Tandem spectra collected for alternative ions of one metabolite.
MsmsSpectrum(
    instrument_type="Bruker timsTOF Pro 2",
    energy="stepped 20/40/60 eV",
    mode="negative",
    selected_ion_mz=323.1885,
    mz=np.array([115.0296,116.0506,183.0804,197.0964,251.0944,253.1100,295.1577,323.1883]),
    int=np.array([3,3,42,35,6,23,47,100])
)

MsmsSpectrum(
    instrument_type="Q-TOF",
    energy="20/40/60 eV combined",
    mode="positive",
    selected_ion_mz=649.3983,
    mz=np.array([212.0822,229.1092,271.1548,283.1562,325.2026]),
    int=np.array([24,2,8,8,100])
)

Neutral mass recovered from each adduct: 324.1958 from 323.1885 as [M-H]-, 324.1955 from 649.3983 as [2M+H]+.
{"formula": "C19H24N4O", "fragments": "from the [M-H]- precursor, 295.1577 C17H19N4O-; 253.1100 C14H13N4O-; 251.0944 C14H11N4O-; 197.0964 C14H13O-; 183.0804 C13H11O-", "smiles": "CC(C)N(C(=O)c1ccc(-c2nc(C3CC3)n[nH]2)cc1)C1CCC1", "name": "N-cyclobutyl-4-(3-cyclopropyl-1H-1,2,4-triazol-5-yl)-N-(propan-2-yl)benzamide"}
